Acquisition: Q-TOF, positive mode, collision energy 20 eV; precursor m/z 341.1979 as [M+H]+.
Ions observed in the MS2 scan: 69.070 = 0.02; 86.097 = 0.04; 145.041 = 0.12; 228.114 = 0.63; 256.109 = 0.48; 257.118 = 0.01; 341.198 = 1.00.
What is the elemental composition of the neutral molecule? C19H24N4O2. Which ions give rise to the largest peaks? 256.109 C14H14N3O2+; 228.114 C13H14N3O+; 145.041 C8H5N2O+; 86.097 C5H12N+. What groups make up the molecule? amide, benzene ring, pyrazole. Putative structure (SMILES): CC(NC(=O)C1(NC(=O)c2ccc3[nH]ncc3c2)CCCC1)C1CC1.
